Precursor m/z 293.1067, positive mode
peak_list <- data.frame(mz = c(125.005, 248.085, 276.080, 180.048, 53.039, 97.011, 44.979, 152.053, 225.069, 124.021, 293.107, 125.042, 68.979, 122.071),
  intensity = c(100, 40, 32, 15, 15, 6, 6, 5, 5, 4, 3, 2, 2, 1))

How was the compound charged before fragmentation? [M+H]+. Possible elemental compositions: C13H16N4O2S (+0.1 ppm), C13H22ClO3P (-0.3 ppm), C14H22Cl2O2 (-0.9 ppm), C8H17ClN8S (+3.0 ppm), C10H17FN4O3S (-3.8 ppm); 21 CHNOPSFCl formulas within 5 ppm. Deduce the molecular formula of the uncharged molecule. C13H16N4O2S. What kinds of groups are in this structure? amide, thiophene, pyrazole. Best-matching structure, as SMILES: Cc1csc(C(=O)NC(C)(Cn2cccn2)C(N)=O)c1. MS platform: Orbitrap ID-X, MSn scans merged into one pseudo-MS2. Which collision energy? stepped or merged NCE 15/20/40/60.
